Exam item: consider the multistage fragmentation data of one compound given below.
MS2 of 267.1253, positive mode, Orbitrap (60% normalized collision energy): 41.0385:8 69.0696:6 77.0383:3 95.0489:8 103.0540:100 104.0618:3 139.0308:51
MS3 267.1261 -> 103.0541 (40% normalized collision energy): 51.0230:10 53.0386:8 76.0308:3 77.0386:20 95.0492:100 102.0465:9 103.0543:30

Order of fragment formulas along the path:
C14H20ClN2O+ -(C6H13ClN2O)-> C8H7+
{"adduct": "[M+H]+", "formula": "C14H19ClN2O", "smiles": "c1ccc(Cl)cc1CCNC(=O)NCC1CCC1"}
